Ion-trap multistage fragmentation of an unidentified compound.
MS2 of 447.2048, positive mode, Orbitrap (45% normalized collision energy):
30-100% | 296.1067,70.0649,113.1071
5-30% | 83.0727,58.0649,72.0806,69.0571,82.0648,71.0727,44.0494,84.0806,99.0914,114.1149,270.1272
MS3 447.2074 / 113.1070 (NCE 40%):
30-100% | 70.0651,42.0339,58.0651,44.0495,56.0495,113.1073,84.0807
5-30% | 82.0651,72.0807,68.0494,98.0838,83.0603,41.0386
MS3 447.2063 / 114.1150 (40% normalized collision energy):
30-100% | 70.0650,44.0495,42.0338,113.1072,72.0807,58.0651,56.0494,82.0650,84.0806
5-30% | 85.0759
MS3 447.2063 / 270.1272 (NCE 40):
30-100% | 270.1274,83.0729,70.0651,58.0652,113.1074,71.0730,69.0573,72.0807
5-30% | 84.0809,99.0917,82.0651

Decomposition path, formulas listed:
C22H31N4O4S+, minus C16H18N2O4S gives C6H13N2+
C22H31N4O4S+, minus C16H17N2O4S gives C6H14N2+
C22H31N4O4S+, minus C10H11NO2 gives C12H20N3O2S+
1. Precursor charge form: [M+H]+
2. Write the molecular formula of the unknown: C22H30N4O4S
3. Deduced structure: Cc1ccccc1OCCNC(=O)Nc1cccc(S(=O)(=O)N2CCCN(C)CC2)c1
